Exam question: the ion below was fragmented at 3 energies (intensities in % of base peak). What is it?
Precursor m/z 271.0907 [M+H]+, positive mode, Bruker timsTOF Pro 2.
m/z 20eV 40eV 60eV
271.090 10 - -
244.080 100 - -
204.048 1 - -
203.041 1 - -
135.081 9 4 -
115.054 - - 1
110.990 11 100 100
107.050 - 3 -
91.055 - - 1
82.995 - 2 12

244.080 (C14H14NOS+) is most intense at low collision energy but is overtaken by 110.990 (C5H3OS+) at high collision energy.
1. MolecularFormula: C15H14N2OS
2. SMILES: C(C)(C)(C#N)c1ccc(NC(=O)c2cccs2)cc1
